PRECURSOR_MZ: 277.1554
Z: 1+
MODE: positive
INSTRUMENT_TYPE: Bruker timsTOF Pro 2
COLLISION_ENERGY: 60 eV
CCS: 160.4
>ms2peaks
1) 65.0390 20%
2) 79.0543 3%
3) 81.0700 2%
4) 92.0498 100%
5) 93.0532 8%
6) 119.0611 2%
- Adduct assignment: [M+H]+
- What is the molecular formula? C15H20N2O3
- Key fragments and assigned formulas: 92.0498 C6H6N+, 79.0543 C6H7+, 65.0390 C5H5+
- rdbe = 7
- What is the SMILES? Cc1cccc(C(=O)N2CCCCC2CCC(=O)O)n1
